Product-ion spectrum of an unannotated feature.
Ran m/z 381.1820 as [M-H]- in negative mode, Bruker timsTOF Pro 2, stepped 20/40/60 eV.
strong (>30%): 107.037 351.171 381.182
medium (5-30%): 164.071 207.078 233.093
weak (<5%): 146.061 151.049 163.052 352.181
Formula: C22H26N2O4
Name: N-{4-hydroxy-3-[3-(hydroxymethyl)-3-phenylpiperidine-1-carbonyl]phenyl}propanamide
Smiles: CCC(=O)Nc1ccc(O)c(C(=O)N2CCCC(CO)(c3ccccc3)C2)c1
